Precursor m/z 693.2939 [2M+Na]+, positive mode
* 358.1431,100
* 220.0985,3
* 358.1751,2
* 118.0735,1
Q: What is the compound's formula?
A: C21H21NO3
Q: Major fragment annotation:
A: 220.0985 C12H14NO3+
Q: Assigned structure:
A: O=C(O)c1ccc(CC(=O)N(C2CC2)C2CCc3ccccc32)cc1
Q: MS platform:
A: Bruker timsTOF Pro 2
Q: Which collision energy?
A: 60 eV
Q: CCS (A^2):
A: 243.6
